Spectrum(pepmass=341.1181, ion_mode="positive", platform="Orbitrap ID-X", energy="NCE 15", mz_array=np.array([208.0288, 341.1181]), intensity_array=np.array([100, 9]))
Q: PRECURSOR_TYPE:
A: [M+H]+
Q: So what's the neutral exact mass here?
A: 340.1106
Q: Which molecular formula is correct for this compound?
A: C16H16N6OS
Q: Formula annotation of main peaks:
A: 208.0288 C7H6N5OS+
Q: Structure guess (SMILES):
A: Cn1nnc2c(SCC(=O)N3CCCc4ccccc43)ncnc21
